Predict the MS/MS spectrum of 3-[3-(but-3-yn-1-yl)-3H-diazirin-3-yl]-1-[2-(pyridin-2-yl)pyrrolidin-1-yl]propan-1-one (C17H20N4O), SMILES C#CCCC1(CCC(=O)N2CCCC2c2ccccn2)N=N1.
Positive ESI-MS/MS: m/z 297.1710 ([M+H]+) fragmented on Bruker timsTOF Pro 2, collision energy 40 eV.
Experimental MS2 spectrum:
| peak_mz | Height | Ion |
| ---: | ---: | ---: |
| 70.0659 | 161 | C4H8N+ |
| 77.0394 | 265 | C6H5+ |
| 80.0501 | 999 | C5H6N+ |
| 91.0548 | 178 | C7H7+ |
| 106.0658 | 58 | C7H8N+ |
| 117.0578 | 424 | C8H7N+ |
| 120.0812 | 528 | C8H10N+ |
| 130.0656 | 160 | C9H8N+ |
| 132.0812 | 513 | C9H10N+ |
| 147.0920 | 49 | C9H11N2+ |
| 149.1078 | 439 | C9H13N2+ |
Collision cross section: 166.6
